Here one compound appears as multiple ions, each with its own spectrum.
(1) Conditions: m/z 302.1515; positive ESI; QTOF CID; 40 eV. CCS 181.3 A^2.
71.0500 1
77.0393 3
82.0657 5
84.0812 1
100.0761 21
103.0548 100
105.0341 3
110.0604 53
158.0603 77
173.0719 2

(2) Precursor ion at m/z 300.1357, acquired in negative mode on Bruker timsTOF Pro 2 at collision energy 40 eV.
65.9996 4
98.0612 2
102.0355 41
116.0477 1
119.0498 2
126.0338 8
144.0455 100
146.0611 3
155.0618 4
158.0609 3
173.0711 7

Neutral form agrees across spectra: 301.1442 from 302.1515 as [M+H]+, 301.1430 from 300.1357 as [M-H]-.
1. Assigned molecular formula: C16H19N3O3
2. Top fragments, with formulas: from the [M-H]- precursor, 173.0711 C10H9N2O-; 155.0618 C10H7N2-; 144.0455 C9H6NO-; 126.0338 C9H4N-; 65.9996 C3NO-
3. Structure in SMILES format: O=C(NCc1ncc(-c2ccccc2)o1)C1(O)CCCNC1
4. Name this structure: 3-hydroxy-N-[(5-phenyl-1,3-oxazol-2-yl)methyl]piperidine-3-carboxamide
